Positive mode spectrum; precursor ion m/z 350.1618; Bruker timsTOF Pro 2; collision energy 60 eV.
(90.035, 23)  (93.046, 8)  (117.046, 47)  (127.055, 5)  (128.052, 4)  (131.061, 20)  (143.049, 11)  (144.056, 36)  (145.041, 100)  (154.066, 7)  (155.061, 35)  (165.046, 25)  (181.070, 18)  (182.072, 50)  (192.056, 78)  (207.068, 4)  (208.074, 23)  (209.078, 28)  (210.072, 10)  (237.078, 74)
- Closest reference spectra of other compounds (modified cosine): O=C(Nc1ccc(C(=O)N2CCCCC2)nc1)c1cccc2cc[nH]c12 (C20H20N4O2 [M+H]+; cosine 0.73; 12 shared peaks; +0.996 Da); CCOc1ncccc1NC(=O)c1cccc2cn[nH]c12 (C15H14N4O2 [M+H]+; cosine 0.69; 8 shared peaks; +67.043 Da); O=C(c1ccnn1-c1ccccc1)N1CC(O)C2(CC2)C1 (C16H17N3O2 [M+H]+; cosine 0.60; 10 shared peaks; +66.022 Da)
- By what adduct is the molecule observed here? [M+H]+
- Predicted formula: C19H19N5O2
- Peak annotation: 237.078 C13H9N4O+; 145.041 C8H5N2O+; 117.046 C7H5N2+
- Structure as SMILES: O=C(Nc1ccc(C(=O)N2CCCCC2)nc1)c1cccc2cn[nH]c12
